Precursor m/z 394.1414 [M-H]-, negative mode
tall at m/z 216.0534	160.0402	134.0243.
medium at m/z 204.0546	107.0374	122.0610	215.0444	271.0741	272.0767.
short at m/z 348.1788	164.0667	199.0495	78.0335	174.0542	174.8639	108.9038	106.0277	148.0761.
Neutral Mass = 395.1481
Formula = C21H21N3O5
Fragments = 216.0534 C11H8N2O3-, 160.0402 C9H6NO2-, 134.0243 C7H4NO2-, 122.0610 C7H8NO-, 107.0374 C6H5NO-
Smiles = CCN(CC(=O)Nc1ccc(OC)cc1)C(=O)c1ccc2c(c1)C(=O)N(C)C2=O
Instrument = Bruker timsTOF Pro 2
Collision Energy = 40 eV
Ccs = 203.1
